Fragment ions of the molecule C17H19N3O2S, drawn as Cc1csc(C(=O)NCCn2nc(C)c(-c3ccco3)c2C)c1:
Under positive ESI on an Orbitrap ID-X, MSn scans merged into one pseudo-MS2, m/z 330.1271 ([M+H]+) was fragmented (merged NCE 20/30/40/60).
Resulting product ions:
+++ above 30% of base peak: [125.0054 [C6H5OS+] 168.0477 [C8H10NOS+] 53.0386]
++ 5-30%: [330.1270 [C17H20N3O2S+] 44.9794 97.0106 [C5H5S+]]
+ below 5%: [68.9793 189.1021 [C11H13N2O+]]
